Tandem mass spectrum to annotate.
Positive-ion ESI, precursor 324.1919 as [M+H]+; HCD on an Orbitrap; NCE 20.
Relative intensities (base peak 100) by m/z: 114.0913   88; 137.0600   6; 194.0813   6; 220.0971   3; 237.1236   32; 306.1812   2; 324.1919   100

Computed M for [M+H]+: 324.1919 - 1.0073 = 323.1846
For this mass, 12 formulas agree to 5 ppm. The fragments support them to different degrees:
C16H25N3O4 +0.4 ppm, 100%
C14H27F2N3OS +1.0 ppm, 96%
C11H26ClN7O2 +3.0 ppm, 92%
Under C16H25N3O4, m/z 137.0600 reads as C8H9O2+; under C14H27F2N3OS it has no valid formula.
The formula C16H25N3O4 best accounts for the observed fragments, at +0.4 ppm and RDBE 6.
Peak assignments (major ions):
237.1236 C12H17N2O3+, loss of morpholine (C4H9NO)
194.0813 C10H12NO3+, loss of C6H14N2O
137.0600 C8H9O2+, loss of C8H17N3O2
114.0913 C6H12NO+, loss of C10H14N2O3
Putative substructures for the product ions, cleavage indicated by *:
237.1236 *CCNCc1cccc(OC)c1OCC(N)=O
194.0813 *Cc1cccc(OC)c1OCC(N)=O
114.0913 *CCN1CCOCC1
Spectrum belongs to 2-[2-methoxy-6-({[2-(morpholin-4-yl)ethyl]amino}methyl)phenoxy]acetamide (C16H25N3O4); structure given as COc1cccc(CNCCN2CCOCC2)c1OCC(N)=O.
